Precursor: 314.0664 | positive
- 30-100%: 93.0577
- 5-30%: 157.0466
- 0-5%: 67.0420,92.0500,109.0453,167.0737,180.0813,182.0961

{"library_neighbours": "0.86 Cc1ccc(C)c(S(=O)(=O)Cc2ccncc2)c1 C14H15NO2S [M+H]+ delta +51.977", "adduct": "[M+H]+", "formula": "C14H13F2NO3S", "fragments": "157.0466 C8H7F2O+; 93.0577 C6H7N+; 92.0500 C6H6N+", "rdbe": "8", "smiles": "O=S(=O)(Cc1ccncc1)Cc1cccc(OC(F)F)c1", "instrument": "Bruker timsTOF Pro 2", "collision_energy": "40 eV", "ccs": "165.7"}
